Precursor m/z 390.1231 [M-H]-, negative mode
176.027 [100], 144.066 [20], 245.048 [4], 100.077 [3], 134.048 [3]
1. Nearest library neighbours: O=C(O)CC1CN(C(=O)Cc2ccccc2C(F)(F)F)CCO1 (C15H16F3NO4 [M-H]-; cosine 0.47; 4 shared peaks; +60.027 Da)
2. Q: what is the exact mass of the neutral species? 391.1299
3. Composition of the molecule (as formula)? C19H22ClN3O4
4. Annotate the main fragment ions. 245.048 C13H10ClN2O-; 176.027 C10H7ClN-; 144.066 C6H10NO3-; 100.077 C5H10NO-
5. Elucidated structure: Cc1nn(-c2ccc(Cl)cc2)c(C)c1CC(=O)N1CCOC(CC(=O)O)C1
6. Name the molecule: 2-(4-{2-[1-(4-chlorophenyl)-3,5-dimethyl-1H-pyrazol-4-yl]acetyl}morpholin-2-yl)acetic acid
7. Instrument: Bruker timsTOF Pro 2
8. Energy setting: 60 eV
9. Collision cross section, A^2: 190.9
